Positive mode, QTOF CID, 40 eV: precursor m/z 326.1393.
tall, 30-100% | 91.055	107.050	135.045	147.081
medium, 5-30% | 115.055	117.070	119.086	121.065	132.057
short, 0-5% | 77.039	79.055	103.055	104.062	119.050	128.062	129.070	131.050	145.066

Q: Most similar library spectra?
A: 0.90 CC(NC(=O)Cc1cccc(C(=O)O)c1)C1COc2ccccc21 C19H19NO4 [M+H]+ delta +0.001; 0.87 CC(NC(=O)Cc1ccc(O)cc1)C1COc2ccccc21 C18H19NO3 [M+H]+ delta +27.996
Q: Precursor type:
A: [M+H]+
Q: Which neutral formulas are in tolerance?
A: C19H19NO4 (+1.9 ppm), C9H20FN7O3S (-3.7 ppm), C13H20N5O3P (+5.1 ppm), C11H24ClN5O2S (-5.8 ppm); 44 CHNOPSFCl formulas within 10 ppm
Q: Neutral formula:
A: C19H19NO4
Q: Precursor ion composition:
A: C19H20NO4+
Q: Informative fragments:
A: 91.055 = benzyl/tropylium, 77.039 = phenyl
Q: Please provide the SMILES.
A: COc1ccccc1C1(C(=O)NCc2ccc(C(=O)O)cc2)CC1
